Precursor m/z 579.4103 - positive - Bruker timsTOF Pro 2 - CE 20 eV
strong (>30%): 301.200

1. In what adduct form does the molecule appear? [2M+Na]+
2. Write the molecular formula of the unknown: C15H26N4O
3. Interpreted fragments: 301.200 C15H26N4NaO+
